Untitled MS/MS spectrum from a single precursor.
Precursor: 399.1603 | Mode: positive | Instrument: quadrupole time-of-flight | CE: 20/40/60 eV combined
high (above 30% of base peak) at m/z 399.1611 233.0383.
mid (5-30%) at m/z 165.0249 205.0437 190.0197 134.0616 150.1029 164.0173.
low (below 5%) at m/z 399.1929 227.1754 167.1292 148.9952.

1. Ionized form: [M+H]+
2. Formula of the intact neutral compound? C19H22N6O2S
3. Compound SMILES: COc1ccc(Nc2nc(C(=O)N3CCCC(c4nncn4C)C3)cs2)cc1
4. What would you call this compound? N-(4-methoxyphenyl)-4-[3-(4-methyl-4H-1,2,4-triazol-3-yl)piperidine-1-carbonyl]-1,3-thiazol-2-amine
